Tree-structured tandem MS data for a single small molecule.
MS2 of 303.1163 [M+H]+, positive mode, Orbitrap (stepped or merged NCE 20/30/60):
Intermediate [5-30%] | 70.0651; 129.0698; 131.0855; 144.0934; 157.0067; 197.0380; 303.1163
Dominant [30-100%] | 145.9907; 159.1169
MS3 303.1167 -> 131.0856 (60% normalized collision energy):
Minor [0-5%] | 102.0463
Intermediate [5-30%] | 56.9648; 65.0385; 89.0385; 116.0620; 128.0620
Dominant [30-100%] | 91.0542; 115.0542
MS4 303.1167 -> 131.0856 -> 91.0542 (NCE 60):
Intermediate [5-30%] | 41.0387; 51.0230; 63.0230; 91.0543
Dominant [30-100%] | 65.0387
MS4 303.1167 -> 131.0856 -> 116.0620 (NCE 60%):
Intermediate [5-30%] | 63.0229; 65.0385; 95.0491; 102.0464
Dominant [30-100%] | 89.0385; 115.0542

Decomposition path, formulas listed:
C16H19N2O2S+ -(C6H8N2O2S)-> C10H11+ -(C3H4)-> C7H7+
C16H19N2O2S+ -(C6H8N2O2S)-> C10H11+ -(CH3)-> C9H8+
1. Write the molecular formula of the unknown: C16H18N2O2S
2. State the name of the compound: 4-[2-(2,3-dimethylphenyl)pyrrolidine-1-carbonyl]-2,3-dihydro-1,3-thiazol-2-one
3. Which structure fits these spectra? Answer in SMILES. c1(C)c(C)cccc1C1CCCN1C(=O)c1csc(=O)[nH]1
